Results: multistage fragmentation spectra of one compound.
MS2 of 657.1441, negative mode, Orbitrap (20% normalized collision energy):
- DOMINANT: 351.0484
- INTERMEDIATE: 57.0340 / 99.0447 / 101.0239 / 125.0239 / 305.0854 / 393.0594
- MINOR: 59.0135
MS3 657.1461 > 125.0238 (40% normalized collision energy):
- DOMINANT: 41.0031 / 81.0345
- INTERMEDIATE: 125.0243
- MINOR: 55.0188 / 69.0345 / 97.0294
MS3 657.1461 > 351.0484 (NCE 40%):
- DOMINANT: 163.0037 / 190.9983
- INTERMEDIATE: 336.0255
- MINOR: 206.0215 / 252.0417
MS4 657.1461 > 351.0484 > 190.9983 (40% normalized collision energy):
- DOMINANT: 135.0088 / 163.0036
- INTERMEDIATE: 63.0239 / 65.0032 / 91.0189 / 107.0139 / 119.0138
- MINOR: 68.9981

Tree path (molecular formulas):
C31H29O16- -(C25H24O13)-> C6H5O3-
C31H29O16- -(C12H18O9)-> C19H11O7-
Q: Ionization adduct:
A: [M-H]-
Q: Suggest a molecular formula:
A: C31H30O16
Q: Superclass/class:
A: Coumarin glycosides
Q: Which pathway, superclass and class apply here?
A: Shikimates and Phenylpropanoids / Coumarins
Q: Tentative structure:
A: COc1cc2cc(Oc3ccc4ccc(=O)oc4c3)c(=O)oc2cc1OC1OC(COC(=O)CC(C)(O)CC(=O)O)C(O)C(O)C1O
Q: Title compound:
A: HY-N8128
Q: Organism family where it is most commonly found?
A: Thymelaeaceae
